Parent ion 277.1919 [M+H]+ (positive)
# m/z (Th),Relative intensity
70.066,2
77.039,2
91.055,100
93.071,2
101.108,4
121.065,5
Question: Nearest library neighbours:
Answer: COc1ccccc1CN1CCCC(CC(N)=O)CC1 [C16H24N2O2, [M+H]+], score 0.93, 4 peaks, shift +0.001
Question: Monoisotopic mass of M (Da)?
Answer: 276.1838
Question: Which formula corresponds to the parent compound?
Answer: C16H24N2O2
Question: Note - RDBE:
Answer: 6
Question: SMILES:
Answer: CCCN(C(=O)Cc1ccccc1OC)C1CCNC1
Question: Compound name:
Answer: 2-(2-methoxyphenyl)-N-propyl-N-(pyrrolidin-3-yl)acetamide
Question: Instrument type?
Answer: Bruker timsTOF Pro 2
Question: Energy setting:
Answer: 60 eV
